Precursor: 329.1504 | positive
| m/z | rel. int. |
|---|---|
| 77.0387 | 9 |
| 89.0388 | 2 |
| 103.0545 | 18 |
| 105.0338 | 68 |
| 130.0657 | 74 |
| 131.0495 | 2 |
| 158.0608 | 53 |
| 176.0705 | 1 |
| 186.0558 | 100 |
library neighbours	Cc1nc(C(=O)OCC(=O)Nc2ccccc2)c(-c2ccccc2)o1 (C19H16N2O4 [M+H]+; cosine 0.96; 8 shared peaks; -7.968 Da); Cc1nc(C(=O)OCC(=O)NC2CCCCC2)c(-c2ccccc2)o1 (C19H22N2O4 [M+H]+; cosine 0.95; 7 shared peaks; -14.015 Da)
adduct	[M+H]+
formula	C18H20N2O4
precursor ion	C18H21N2O4+
fragments	186.0558 C11H8NO2+, 158.0608 C10H8NO+, 130.0657 C9H8N+, 77.0387 C6H5+
rdbe	10
name	(cyclopentylcarbamoyl)methyl 2-methyl-5-phenyl-1,3-oxazole-4-carboxylate
smiles	Cc1nc(C(=O)OCC(=O)NC2CCCC2)c(-c2ccccc2)o1
instrument	Bruker timsTOF Pro 2
collision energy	40 eV
ccs	183.0
